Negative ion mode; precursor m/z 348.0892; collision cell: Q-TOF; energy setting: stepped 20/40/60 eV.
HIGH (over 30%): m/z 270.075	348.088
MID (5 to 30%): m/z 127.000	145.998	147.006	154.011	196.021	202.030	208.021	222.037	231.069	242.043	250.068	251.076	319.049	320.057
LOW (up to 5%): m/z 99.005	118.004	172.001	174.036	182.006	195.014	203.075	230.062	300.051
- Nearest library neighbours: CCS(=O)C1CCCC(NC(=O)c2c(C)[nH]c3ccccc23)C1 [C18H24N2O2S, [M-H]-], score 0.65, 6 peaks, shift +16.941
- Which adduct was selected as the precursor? [M-H]-
- Formulas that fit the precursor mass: C10H16FN7O4S (-1.1 ppm), C15H18F3NO3S (+1.5 ppm), C10H13F6N5O2 (-2.5 ppm), C11H17FN5O5P (+3.8 ppm); 91 CHNOPSFCl formulas within 10 ppm
- Which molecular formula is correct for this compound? C15H18F3NO3S
- SMILES: CCS(=O)C1CCCCC1NC(=O)c1cc(F)c(F)c(O)c1F
